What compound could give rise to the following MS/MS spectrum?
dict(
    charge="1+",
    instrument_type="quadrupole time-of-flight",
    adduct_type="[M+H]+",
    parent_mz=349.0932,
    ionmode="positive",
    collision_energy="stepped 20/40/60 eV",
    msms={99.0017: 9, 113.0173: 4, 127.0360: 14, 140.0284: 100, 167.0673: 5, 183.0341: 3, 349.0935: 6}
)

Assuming [M+H]+, what neutral mass results? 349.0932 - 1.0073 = 348.0859 Da.
Elemental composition C16H14F2N4OS (+0.8 ppm, RDBE 11), picked from 108 formulas within 10 ppm.
Main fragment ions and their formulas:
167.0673 C10H9F2+, loss of C6H6N4OS
127.0360 C7H5F2+, loss of C9H10N4OS
113.0173 C4H5N2S+, loss of C12H10F2N2O
Substructures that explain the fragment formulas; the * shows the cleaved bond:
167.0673 *C1(c2c(F)cccc2F)CCC1
113.0173 *Nc1snc(C)c1*
Identified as Cc1nsc(NC(=O)NC2(c3c(F)cccc3F)CCC2)c1C#N (molecular formula C16H14F2N4OS).
